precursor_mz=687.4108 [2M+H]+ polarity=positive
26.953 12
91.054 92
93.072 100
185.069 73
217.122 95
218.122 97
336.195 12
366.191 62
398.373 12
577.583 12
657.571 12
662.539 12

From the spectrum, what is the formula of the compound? C18H25N5O2
What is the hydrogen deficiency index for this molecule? 9
Can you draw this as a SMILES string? COc1ccccc1Cn1nnnc1N1CCOCC(C2CCC2)C1
Instrument: Bruker timsTOF Pro 2
CE: 60 eV
Collision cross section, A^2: 254.0
